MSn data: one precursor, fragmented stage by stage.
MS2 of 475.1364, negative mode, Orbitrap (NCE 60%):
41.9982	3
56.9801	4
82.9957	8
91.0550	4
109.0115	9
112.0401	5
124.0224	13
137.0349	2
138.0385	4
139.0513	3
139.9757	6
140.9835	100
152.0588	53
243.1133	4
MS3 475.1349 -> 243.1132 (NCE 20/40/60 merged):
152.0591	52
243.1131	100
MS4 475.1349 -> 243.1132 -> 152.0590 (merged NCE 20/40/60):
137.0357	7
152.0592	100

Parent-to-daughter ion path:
C23H27N2O5S2- -(C9H12O3S2)-> C14H15N2O2-
Q: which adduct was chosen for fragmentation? [M-H]-. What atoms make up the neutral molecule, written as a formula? C23H28N2O5S2. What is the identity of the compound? Temocapril. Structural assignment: s1cccc1C1CN(CC(=O)O)C(=O)C(NC(CCc2ccccc2)C(=O)OCC)CS1.
